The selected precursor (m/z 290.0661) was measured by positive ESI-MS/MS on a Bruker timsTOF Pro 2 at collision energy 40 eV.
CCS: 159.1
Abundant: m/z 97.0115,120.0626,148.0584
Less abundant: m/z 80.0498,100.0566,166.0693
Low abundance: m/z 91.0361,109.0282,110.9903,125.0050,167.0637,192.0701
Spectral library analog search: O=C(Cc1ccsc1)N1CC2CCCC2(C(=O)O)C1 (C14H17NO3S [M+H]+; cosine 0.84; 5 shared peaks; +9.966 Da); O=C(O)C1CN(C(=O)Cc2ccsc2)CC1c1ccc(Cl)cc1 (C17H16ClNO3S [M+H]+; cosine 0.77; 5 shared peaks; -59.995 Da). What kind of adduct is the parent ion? [M+H]+. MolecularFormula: C12H13F2NO3S. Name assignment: rac-(3R,4R)-4-(difluoromethyl)-1-[2-(thiophen-2-yl)acetyl]pyrrolidine-3-carboxylic acid. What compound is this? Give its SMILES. C1(C(F)F)CN(C(=O)Cc2cccs2)CC1C(=O)O.
